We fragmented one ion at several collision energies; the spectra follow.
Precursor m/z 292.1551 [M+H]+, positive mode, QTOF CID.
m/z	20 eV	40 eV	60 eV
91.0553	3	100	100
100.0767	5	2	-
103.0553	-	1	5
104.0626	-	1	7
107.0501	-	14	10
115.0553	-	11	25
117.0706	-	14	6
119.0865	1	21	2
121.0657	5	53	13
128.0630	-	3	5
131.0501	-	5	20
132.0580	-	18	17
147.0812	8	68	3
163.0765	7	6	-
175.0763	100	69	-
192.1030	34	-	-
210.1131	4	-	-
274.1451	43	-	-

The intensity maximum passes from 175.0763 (C11H11O2+) at low energy to 91.0553 (C7H7+) at high energy.
fragments: 274.1451 C16H20NO3+, 192.1030 C11H14NO2+, 175.0763 C11H11O2+, 147.0812 C10H11O+, 132.0580 C9H8O+, 131.0501 C9H7O+, 121.0657 C8H9O+, 119.0865 C9H11+
formula: C16H21NO4
smiles: COc1ccccc1CC(CNC(=O)C1CCC1)C(=O)O
